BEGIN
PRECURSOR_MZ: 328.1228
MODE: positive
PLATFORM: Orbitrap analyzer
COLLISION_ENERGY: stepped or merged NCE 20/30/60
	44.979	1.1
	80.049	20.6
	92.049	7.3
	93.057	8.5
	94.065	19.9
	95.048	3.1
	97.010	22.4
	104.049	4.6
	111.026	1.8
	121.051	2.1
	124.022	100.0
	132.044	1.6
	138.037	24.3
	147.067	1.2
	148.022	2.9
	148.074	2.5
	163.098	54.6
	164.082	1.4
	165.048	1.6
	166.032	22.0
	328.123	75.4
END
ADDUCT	[M+H]+
FORMULA	C16H17N5OS
SMILES	c1cccc(NC(=O)CSc2ccc3nnc(C(C)C)n3n2)c1
